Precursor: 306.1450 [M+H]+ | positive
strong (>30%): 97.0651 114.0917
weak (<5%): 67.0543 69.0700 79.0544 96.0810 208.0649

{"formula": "C15H19N3O4", "smiles": "NC(C(=O)Nc1ccc2c(c1)OCC(=O)N2)C1CCOCC1", "instrument": "Orbitrap ID-X", "collision_energy": "NCE 30%"}
